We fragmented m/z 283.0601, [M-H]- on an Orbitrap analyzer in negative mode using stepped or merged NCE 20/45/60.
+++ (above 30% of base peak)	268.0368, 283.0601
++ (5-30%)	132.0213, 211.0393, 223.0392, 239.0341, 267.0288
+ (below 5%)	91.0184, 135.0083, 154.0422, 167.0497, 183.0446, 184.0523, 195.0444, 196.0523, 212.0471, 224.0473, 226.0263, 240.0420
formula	C16H12O5
name	biochanin A
smiles	COc1ccc(-c2coc3cc(O)cc(O)c3c2=O)cc1
reported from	Trifolium pratense, Trifolium repens, Cicer arietinum, among others
